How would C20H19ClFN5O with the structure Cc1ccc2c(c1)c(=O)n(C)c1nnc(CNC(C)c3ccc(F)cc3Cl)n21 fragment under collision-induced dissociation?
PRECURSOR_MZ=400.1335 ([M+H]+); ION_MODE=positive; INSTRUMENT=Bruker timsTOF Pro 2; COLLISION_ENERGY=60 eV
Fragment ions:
91.0546 5 C7H7+
101.0391 23 C8H5+
102.0467 11
103.0545 10 C8H7+
104.0503 7
116.0502 6
121.0453 22 C8H6F+
130.0656 49 C9H8N+
137.0159 18
144.0452 10
146.0613 21
157.0222 49 C8H7ClF+
158.0607 47
159.0575 24
169.0765 6
173.0695 8
199.0873 9
200.0701 14
215.0933 100 C11H11N4O+
227.0938 9
CCS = 187.2
